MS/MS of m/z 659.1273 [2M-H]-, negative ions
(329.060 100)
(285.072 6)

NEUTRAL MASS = 330.0674
FORMULA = C16H14N2O4S
FRAGMENTS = 329.060 C16H13N2O4S-
INSTRUMENT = Bruker timsTOF Pro 2
COLLISION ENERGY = 20 eV
CCS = 239.3
